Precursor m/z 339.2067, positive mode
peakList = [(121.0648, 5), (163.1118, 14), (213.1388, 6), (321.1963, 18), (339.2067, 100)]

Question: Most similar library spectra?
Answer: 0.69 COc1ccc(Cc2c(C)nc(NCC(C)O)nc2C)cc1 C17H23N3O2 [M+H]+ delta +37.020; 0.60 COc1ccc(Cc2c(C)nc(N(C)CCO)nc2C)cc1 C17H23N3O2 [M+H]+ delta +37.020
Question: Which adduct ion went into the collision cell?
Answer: [M+H]+
Question: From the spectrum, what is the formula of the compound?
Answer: C21H26N2O2
Question: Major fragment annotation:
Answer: 321.1963 C21H25N2O+, 213.1388 C14H17N2+, 163.1118 C11H15O+, 121.0648 C8H9O+
Question: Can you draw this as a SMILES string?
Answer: CCC(O)c1nc2ccccc2n1CCCCOc1ccc(C)cc1
Question: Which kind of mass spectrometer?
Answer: Orbitrap ID-X
Question: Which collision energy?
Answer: NCE 20
